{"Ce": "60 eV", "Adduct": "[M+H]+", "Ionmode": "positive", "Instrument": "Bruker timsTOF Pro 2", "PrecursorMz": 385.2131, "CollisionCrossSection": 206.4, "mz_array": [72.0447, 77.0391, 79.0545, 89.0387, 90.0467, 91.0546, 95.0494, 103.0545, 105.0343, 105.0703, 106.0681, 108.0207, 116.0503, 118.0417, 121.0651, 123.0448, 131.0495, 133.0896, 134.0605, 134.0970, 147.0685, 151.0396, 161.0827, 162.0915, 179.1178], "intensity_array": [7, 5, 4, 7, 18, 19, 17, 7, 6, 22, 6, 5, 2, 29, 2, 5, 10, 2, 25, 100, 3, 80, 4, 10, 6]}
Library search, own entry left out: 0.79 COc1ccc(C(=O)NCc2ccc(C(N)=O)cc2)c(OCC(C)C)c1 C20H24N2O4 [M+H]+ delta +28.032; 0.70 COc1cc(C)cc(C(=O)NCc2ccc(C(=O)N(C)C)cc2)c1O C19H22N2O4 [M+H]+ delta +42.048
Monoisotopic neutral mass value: 384.2049
What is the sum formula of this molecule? C22H28N2O4
Composition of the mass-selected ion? C22H29N2O4+
Assign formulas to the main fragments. 162.0915 C10H12NO+; 151.0396 C8H7O3+; 134.0970 C9H12N+; 134.0605 C8H8NO+; 118.0417 C8H6O+; 95.0494 C6H7O+; 91.0546 C7H7+; 90.0467 C7H6+
For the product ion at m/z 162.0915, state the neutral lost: C12H17NO3
What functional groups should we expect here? amide; methoxy; benzene ring
What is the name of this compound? N-{[4-(dimethylcarbamoyl)phenyl]methyl}-4-methoxy-2-(2-methylpropoxy)benzamide
Suggested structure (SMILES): COc1ccc(C(=O)NCc2ccc(C(=O)N(C)C)cc2)c(OCC(C)C)c1
